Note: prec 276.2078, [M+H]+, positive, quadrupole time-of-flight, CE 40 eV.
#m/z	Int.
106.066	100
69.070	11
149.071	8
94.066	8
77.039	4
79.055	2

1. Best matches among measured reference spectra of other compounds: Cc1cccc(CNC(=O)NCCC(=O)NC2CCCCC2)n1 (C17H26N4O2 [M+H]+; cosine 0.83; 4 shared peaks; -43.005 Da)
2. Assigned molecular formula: C16H25N3O
3. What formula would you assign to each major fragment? 149.071 C8H9N2O+, 106.066 C7H8N+, 94.066 C6H8N+, 77.039 C6H5+, 69.070 C5H9+
4. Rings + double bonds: 6
5. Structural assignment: C1CCC(CNc2ccc(CNC(N)=O)cc2)C(C)C1
